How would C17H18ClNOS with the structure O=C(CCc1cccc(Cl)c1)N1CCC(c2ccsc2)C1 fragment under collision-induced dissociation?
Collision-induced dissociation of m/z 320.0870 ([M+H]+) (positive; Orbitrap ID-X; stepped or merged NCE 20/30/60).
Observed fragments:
**Big peaks** 139.0306 [C8H8Cl+], 154.0683 [C8H12NS+], 320.0867 [C17H19ClNOS+]
**Mid-size peaks** 44.0493 [C2H6N+], 103.0538 [C8H7+], 125.0148 [C7H6Cl+], 137.0417 [C8H9S+]
**Small peaks** 97.0102 [C5H5S+]
